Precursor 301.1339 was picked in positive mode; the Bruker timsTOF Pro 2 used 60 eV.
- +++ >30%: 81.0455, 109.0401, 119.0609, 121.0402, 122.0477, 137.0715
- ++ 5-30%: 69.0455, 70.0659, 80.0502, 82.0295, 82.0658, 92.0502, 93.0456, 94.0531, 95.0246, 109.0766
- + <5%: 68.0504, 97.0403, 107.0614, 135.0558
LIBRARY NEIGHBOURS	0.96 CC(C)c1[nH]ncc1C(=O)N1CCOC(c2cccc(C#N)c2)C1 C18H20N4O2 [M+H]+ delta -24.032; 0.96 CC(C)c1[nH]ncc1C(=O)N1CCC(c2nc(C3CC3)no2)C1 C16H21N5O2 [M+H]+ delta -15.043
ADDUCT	[M+H]+
CANDIDATE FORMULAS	C14H21ClF4 (-0.6 ppm), C12H17F5N2O (+1.7 ppm), C17H17FN2O2 (-2.6 ppm), C12H20N4O3S (+3.4 ppm); 37 CHNOPSFCl formulas within 10 ppm
FORMULA	C12H20N4O3S
RDBE	5
GROUPS	amide; sulfonamide; pyrrolidine; pyrazole
SMILES	C1CC(S(=O)(=O)NC)CN1C(=O)c1cn[nH]c1C(C)C
